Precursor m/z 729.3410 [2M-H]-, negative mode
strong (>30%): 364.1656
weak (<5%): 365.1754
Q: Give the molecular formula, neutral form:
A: C21H23N3O3
Q: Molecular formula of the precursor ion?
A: C42H45N6O6-
Q: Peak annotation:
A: 364.1656 C21H22N3O3-
Q: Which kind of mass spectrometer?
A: Bruker timsTOF Pro 2
Q: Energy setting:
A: 20 eV
Q: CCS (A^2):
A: 267.5
